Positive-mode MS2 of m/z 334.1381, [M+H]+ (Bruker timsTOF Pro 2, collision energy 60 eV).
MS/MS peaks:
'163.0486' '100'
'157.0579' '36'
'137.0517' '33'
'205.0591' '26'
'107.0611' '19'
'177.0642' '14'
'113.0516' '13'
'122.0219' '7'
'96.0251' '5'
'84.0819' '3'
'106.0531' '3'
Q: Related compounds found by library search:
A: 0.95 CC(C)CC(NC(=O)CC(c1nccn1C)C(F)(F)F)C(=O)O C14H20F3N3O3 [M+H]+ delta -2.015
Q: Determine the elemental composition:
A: C14H18F3N3O3
Q: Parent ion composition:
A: C14H19F3N3O3+
Q: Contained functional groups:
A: carboxylic acid, amide, piperidine, imidazole, trifluoromethyl
Q: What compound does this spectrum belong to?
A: 1-[4,4,4-trifluoro-3-(1-methyl-1H-imidazol-2-yl)butanoyl]piperidine-2-carboxylic acid
Q: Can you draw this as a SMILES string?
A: Cn1ccnc1C(CC(=O)N1CCCCC1C(=O)O)C(F)(F)F
